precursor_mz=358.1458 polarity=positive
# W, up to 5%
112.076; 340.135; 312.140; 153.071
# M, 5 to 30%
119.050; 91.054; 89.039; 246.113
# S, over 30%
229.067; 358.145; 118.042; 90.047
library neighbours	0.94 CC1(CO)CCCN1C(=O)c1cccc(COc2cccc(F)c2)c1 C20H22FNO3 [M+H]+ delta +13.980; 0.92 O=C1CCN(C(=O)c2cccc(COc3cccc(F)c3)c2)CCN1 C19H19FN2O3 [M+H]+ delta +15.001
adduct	[M+H]+
neutral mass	357.1376
formula	C20H20FNO4
precursor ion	C20H21FNO4+
diagnostic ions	91.054 = benzyl/tropylium
smiles	O=C(O)C1CCN(C(=O)c2cccc(COc3cccc(F)c3)c2)CC1
instrument	Bruker timsTOF Pro 2
collision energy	20/40/60 eV combined
ccs	183.1
